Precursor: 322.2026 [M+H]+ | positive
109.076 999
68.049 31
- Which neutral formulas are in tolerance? C19H23N5 (-0.1 ppm), C15H28FNO5 (+0.5 ppm), C11H27N7O2S (+2.0 ppm), C16H32FNS2 (-2.2 ppm); 8 CHNOPSFCl formulas within 5 ppm
- Neutral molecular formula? C19H23N5
- Structural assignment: Cc1nn(C)cc1CN1CC(n2c(C3CC3)nc3ccccc32)C1
- Instrument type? Orbitrap ID-X
- Energy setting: 60% (normalized)
